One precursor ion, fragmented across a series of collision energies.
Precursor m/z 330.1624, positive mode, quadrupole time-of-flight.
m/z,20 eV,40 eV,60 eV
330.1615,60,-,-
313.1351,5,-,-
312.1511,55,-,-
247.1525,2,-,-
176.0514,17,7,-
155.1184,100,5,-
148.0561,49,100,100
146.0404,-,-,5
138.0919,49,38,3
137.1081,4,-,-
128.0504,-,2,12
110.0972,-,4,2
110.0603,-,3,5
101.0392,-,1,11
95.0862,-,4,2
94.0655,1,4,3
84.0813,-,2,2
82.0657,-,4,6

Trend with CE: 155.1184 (C8H15N2O+) dominant early, 148.0561 (C9H7FN+) dominant late.
Which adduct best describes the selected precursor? [M+H]+. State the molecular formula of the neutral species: C18H20FN3O2. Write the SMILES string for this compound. O=C(Cc1c[nH]c2cc(F)ccc12)NC1CCC(=O)NC12CCC2.
